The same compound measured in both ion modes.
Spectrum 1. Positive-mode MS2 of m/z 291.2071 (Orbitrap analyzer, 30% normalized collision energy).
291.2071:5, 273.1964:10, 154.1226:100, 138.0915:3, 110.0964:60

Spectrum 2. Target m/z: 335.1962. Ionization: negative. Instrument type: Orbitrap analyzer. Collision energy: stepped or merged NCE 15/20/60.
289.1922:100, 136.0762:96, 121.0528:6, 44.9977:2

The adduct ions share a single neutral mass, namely 290.1998 from 291.2071 as [M+H]+, 290.1980 from 335.1962 as [M+HCOO]-.
Empirical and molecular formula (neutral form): C17H26N2O2. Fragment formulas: from the [M+HCOO]- precursor, 289.1922 C17H25N2O2-; 136.0762 C8H10NO-; 121.0528 C7H7NO-. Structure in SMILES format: c1(NC(=O)CC(C)C2CCCNC2)cc(CC)ccc1O. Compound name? N-(5-ethyl-2-hydroxyphenyl)-3-(piperidin-3-yl)butanamide.
